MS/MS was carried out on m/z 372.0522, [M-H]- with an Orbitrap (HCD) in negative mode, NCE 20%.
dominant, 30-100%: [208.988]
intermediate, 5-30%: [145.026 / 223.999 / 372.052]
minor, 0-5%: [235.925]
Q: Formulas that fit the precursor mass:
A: C16H14F3NO4S (-0.2 ppm), C9H9ClF5N9 (+1.4 ppm), C9H14F3N7O2S2 (-2.1 ppm); 72 CHNOPSFCl formulas within 5 ppm
Q: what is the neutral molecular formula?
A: C16H14F3NO4S
Q: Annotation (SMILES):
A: c1ccccc1CC(NS(=O)(=O)c1ccccc1C(F)(F)F)C(=O)O
